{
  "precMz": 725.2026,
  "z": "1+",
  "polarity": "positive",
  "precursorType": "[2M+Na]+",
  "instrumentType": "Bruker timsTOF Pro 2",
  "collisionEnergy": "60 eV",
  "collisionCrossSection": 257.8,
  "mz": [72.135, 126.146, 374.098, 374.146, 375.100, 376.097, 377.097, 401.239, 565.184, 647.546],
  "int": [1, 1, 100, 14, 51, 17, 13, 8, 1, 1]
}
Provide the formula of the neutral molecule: C16H21N3O2S2.
